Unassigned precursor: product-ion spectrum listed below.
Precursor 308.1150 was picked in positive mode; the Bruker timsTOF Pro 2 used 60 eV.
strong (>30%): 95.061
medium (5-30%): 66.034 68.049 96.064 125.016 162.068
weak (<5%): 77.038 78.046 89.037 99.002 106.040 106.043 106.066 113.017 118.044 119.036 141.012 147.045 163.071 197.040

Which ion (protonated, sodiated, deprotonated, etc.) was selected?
[M+H]+
Predicted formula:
C15H18ClN3O2
Please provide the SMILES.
Cc1n[nH]cc1CNCCc1cc(Cl)c2c(c1)OCCO2
